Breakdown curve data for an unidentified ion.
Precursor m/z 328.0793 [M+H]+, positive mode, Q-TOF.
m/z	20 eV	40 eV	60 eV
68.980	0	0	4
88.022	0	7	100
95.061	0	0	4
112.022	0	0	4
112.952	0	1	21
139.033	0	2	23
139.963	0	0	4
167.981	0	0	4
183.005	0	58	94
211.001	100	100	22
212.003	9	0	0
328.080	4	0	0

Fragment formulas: 211.001 C8H7N2OS2+; 183.005 C7H7N2S2+. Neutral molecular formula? C13H17N3O3S2. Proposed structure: CN(C)c1nc2sc(C(=O)NCC3COCCO3)cc2s1. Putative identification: 2-(dimethylamino)-N-[(1,4-dioxan-2-yl)methyl]thieno[2,3-d][1,3]thiazole-5-carboxamide.
